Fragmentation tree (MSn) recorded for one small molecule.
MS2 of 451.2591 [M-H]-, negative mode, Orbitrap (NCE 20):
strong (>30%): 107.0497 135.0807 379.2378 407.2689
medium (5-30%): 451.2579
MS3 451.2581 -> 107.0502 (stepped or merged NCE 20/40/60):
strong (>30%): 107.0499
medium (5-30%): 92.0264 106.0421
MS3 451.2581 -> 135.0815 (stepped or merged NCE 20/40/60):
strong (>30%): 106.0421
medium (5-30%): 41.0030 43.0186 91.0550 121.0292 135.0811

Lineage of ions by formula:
C27H35N2O4- -(C20H28N2O3)-> C7H7O-
C27H35N2O4- -(C18H24N2O3)-> C9H11O-
Based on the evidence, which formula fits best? C27H36N2O4
Biosynthetic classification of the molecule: Terpenoids > Diterpenoids
Which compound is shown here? Repaglinide
Structure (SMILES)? c1ccc(C(CC(C)C)NC(=O)Cc2ccc(C(=O)O)c(OCC)c2)c(N2CCCCC2)c1
